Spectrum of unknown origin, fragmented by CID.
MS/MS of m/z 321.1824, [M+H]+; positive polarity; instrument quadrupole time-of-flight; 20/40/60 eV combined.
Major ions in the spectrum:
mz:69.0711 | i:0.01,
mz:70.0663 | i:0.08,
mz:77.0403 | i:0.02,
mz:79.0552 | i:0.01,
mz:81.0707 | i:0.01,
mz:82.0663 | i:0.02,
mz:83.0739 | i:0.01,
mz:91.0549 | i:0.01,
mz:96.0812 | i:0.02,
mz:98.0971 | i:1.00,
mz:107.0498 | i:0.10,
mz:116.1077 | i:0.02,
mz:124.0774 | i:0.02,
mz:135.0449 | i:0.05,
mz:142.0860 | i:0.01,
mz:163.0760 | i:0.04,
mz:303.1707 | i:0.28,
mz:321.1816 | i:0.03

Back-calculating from [M+H]+, 321.1824 - 1.0073 yields a neutral mass of 320.1751 Da.
The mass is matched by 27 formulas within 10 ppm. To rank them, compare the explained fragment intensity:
C17H24N2O4 +4.7 ppm, 99%
C11H25N6O3P +8.0 ppm, 95%
C10H21FN8O3 +9.6 ppm, 95%
C10H24N8O2S +2.6 ppm, 94%
C17H24N2O4 (+4.7 ppm, RDBE 7) gives the best fit to the product ions.
Breaking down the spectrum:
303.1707 C17H23N2O3+, loss of water (H2O)
135.0449 C8H7O2+, loss of C9H18N2O2
107.0498 C7H7O+, loss of C10H18N2O3
98.0971 C6H12N+, loss of C11H13NO4
70.0663 C4H8N+, loss of C13H17NO4
Likely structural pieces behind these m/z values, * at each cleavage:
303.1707 *C1(C)CCCN(C(=O)NCc2ccc(C(=O)OCC)cc2)C1
107.0498 *C(=O)c1ccc(*)cc1
98.0971 *N1CCCC(*)(C)C1
The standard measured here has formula C17H24N2O4 and structure CCOC(=O)c1ccc(CNC(=O)N2CCCC(C)(O)C2)cc1.
The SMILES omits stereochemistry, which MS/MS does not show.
